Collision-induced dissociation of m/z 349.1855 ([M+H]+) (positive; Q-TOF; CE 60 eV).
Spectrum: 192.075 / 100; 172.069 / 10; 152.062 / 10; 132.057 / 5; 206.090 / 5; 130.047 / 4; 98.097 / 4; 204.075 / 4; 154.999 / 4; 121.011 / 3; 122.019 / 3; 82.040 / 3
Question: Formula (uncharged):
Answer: C15H23F3N4O2
Question: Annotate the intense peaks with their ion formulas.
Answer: 206.090 C8H11F3N3+; 204.075 C8H9F3N3+; 192.075 C7H9F3N3+; 152.062 C7H7FN3+; 98.097 C6H12N+
Question: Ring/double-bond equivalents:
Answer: 5
Question: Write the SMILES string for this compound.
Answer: CCCC(OC)C(=O)N(C)Cc1nnc2n1CC(C(F)(F)F)CC2
Question: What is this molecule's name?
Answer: 2-methoxy-N-methyl-N-{[6-(trifluoromethyl)-5H,6H,7H,8H-[1,2,4]triazolo[4,3-a]pyridin-3-yl]methyl}pentanamide
